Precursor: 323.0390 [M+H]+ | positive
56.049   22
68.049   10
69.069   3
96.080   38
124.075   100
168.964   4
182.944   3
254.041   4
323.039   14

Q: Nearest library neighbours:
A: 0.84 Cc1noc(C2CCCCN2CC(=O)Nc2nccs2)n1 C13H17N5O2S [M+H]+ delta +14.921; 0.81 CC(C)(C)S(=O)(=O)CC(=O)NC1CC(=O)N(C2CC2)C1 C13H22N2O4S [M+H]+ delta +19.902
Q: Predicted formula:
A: C14H15BrN2O2
Q: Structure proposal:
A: O=C(NC1CC(=O)N(C2CC2)C1)c1ccc(Br)cc1
Q: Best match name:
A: 4-bromo-N-(1-cyclopropyl-5-oxopyrrolidin-3-yl)benzamide
Q: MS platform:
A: Orbitrap ID-X
Q: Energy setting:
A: merged NCE 15/20/60
